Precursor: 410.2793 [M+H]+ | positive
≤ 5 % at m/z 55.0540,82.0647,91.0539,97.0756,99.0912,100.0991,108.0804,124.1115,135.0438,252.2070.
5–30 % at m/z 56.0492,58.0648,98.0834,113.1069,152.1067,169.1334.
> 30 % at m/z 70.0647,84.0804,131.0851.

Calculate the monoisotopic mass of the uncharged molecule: 409.2729
From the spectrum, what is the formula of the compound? C25H35N3O2
Are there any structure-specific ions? 84.0804 = tetrahydropyridinium (piperidine type)
Give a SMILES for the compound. c1ccc2c(c1)C(C(=O)N1CCC(OCC#CCN3CCN(C)CC3)CC1)CCC2
Which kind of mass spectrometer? Orbitrap ID-X
Which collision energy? NCE 60
